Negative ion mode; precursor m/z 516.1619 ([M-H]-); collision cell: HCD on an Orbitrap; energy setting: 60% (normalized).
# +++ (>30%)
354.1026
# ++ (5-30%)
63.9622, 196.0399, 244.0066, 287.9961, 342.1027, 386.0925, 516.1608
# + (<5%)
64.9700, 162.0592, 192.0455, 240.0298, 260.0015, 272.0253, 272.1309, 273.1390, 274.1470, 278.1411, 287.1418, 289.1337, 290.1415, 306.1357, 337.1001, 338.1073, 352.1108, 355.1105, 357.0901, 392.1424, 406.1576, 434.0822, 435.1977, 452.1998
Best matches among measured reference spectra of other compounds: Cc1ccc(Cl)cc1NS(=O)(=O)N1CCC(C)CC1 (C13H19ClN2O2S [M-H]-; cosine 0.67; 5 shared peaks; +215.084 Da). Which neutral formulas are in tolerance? C26H32NO6PS (+0.7 ppm), C26H21F6N5 (-1.8 ppm), C25H31N3O5S2 (-2.6 ppm), C18H37ClN5O4PS2 (-4.1 ppm); 199 CHNOPSFCl formulas within 5 ppm. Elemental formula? C25H31N3O5S2. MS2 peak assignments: 337.1001 C19H17N2O2S-; 64.9700 HO2S-; 63.9622 O2S-. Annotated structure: O=S(=O)(NC1CCCCC1)c1ccc2c(c1)C(=NO)c1cc(S(=O)(=O)NC3CCCCC3)ccc1-2. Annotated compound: FIN56.
